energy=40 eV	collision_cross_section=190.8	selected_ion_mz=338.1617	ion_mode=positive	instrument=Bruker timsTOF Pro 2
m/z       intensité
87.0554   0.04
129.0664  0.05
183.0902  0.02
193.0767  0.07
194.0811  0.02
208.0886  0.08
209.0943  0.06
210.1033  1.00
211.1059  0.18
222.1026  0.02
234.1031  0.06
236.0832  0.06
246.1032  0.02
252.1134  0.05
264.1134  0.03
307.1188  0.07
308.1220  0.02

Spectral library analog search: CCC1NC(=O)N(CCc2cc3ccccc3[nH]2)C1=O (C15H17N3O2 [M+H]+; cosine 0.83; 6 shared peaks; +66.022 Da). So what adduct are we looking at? [M+H]+. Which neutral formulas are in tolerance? C12H24ClF4N3O (+0.1 ppm), C18H19N5O2 (+1.6 ppm), C10H24ClN9S (-5.8 ppm), C12H23F4NO5 (+9.5 ppm); 38 CHNOPSFCl formulas within 10 ppm. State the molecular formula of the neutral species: C18H19N5O2. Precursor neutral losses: CH5N (methylamine) to 307.1188. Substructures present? amide; urea; benzene ring; pyrazole. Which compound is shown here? N-[4-(1H-indazol-1-yl)phenyl]-3-[(methylcarbamoyl)amino]propanamide. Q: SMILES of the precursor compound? CNC(=O)NCCC(=O)Nc1ccc(-n2ncc3ccccc32)cc1.
